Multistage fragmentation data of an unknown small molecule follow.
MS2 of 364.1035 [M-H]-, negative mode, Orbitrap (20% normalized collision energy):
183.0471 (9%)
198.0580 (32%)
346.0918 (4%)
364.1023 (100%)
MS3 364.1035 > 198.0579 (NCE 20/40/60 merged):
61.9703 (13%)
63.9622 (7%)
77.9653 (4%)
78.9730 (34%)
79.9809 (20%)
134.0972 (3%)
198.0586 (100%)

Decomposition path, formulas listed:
C18H22NO3S2- -(C9H10OS)-> C9H12NO2S-
1. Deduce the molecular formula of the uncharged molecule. C18H23NO3S2
2. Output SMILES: Cc1cc(C)c(S(=O)(=O)NCC2(O)CCCc3sccc32)cc1C
